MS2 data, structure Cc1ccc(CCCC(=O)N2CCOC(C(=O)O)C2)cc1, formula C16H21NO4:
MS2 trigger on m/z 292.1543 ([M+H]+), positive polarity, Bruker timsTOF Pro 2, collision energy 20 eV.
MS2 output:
over 30%: 161.097, 132.066 | 5 to 30%: 292.155, 86.061, 105.070, 143.086 | up to 5%: 246.150
